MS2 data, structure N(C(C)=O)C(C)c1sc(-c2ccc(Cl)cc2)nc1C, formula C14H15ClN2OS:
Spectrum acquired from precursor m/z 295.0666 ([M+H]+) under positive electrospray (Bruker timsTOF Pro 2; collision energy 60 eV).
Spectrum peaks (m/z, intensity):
70.995   9
73.011   32
82.065   8
97.011   7
102.034   10
111.000   20 [C6H4Cl+]
138.011   100
150.038   10
154.972   56
175.045   9 [C10H9NS+]
210.014   36 [C10H9ClNS+]
236.029   14 [C12H11ClNS+]
CCS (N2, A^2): 169.0
